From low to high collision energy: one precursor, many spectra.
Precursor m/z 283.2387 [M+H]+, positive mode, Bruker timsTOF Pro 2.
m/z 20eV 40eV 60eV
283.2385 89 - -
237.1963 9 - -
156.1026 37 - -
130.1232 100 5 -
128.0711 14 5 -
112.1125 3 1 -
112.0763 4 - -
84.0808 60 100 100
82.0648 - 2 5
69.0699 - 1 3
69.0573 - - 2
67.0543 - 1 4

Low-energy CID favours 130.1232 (C7H16NO+), whereas high-energy CID favours 84.0808 (C5H10N+).
Anyone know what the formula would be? C16H30N2O2
SMILES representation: CCOC1CCCN(C(=O)NCC2CCCC(C)C2)C1
